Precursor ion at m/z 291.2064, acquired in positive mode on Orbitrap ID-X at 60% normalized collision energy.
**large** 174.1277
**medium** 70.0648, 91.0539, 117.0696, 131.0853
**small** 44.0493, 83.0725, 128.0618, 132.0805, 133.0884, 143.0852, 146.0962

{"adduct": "[M+H]+", "formula": "C17H26N2O2", "rdbe": "6", "smiles": "CN1CC(NC(=O)OC(C)(C)C)CC(c2ccccc2)C1"}
